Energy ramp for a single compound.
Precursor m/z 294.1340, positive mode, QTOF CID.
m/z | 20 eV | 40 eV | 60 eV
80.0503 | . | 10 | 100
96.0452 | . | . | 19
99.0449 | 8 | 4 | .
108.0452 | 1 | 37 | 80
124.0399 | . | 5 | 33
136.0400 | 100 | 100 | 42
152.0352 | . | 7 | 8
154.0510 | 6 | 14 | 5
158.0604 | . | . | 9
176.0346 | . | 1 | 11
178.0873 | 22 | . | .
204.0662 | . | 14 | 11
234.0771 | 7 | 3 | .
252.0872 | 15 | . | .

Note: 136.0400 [C7H6NO2+] is the top peak at low CE, replaced by 80.0503 [C5H6N+] once the energy is high.
Adduct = [M+H]+
Fragments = 252.0872 C12H14NO5+, 204.0662 C11H10NO3+, 178.0873 C10H12NO2+, 176.0346 C9H6NO3+, 154.0510 C7H8NO3+, 136.0400 C7H6NO2+, 124.0399 C6H6NO2+, 108.0452 C6H6NO+
Formula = C15H19NO5
Smiles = CC(C)Oc1ccc(C(=O)O)cc1NC(=O)C1CCOC1
